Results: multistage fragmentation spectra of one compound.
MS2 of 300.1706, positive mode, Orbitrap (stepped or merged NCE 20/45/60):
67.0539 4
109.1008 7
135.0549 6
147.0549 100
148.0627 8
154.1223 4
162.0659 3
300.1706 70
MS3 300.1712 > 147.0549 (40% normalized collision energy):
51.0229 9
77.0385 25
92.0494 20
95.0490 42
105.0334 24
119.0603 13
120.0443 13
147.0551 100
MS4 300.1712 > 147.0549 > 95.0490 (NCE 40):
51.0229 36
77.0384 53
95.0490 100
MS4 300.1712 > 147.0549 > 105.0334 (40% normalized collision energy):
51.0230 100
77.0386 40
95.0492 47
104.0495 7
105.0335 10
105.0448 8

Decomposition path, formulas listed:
C17H22N3O2+ -(C9H15NO)-> C8H7N2O+ -(C2N2)-> C6H7O+
C17H22N3O2+ -(C9H15NO)-> C8H7N2O+ -(CH2N2)-> C7H5O+
Adduct	[M+H]+
Formula	C17H21N3O2
Smiles	CC1(C(=O)NCc2ccc3oc(N)nc3c2)CC2CCC1C2
Name	N-[(2-amino-1,3-benzoxazol-5-yl)methyl]-2-methylbicyclo[2.2.1]heptane-2-carboxamide
